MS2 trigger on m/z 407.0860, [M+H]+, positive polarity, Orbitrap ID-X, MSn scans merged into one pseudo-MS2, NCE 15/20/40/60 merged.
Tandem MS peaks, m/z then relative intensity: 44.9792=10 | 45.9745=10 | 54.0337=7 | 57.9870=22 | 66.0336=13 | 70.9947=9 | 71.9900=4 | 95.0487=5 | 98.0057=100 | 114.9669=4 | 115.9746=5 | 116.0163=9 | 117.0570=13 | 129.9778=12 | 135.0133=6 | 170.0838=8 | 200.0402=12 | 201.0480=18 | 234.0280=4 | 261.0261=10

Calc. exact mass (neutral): 406.0783. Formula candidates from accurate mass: C18H14N8S2 (+1.1 ppm), C10H15F4N6O5P (+2.4 ppm), C25H14N2O2S (+2.8 ppm), C11H17F3N4O7S (+4.2 ppm), C21H20ClFO3S (-4.6 ppm); 119 CHNOPSFCl formulas within 5 ppm. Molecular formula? C18H14N8S2. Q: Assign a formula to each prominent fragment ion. 261.0261 C11H9N4S2+, 115.9746 C4H4S2+, 114.9669 C4H3S2+, 70.9947 C3H3S+, 44.9792 CHS+. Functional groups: thioether; benzene ring; alkyne. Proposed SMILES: C(#CCSc1nnn(-c2ccccc2)n1)CSc1nnn(-c2ccccc2)n1. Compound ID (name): 2-phenyl-5-({4-[(2-phenyl-2H-tetraazol-5-yl)sulfanyl]-2-butynyl}sulfanyl)-2H-tetraazole.
